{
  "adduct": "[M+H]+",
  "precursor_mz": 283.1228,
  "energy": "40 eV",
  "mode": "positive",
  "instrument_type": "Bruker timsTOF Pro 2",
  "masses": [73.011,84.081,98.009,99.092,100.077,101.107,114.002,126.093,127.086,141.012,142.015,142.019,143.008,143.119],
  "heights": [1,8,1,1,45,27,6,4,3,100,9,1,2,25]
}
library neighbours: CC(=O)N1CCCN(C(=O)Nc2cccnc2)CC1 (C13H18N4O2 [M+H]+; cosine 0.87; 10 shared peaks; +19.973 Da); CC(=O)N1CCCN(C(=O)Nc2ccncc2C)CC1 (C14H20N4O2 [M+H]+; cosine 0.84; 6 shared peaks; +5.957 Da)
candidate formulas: C12H18N4O2S (+1.7 ppm), C11H20ClFN2O3 (+3.1 ppm), C9H16F2N4O4 (+5.5 ppm), C9H17ClF2N6 (-5.7 ppm), C13H19N2O3P (+7.8 ppm); 24 CHNOPSFCl formulas within 10 ppm
formula: C12H18N4O2S
fragments: 143.119 C7H15N2O+; 141.012 C5H5N2OS+; 101.107 C5H13N2+; 100.077 C5H10NO+; 84.081 C5H10N+
smiles: CC(=O)N1CCCN(C(=O)Nc2nc(C)cs2)CC1
name: 4-acetyl-N-(4-methyl-1,3-thiazol-2-yl)-1,4-diazepane-1-carboxamide
